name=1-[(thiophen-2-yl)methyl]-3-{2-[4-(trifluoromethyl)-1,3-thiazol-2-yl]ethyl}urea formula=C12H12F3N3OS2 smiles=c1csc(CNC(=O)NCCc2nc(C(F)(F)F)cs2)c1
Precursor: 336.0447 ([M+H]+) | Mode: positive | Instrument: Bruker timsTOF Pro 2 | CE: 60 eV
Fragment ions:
ms2 = [(180.0094, 4, "C6H5F3NS+"), (168.0097, 9, "C5H5F3NS+"), (160.0034, 29), (148.0036, 28), (106.9770, 14), (99.0071, 5), (97.0114, 100), (78.0340, 4)]
Ion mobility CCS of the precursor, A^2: 167.9
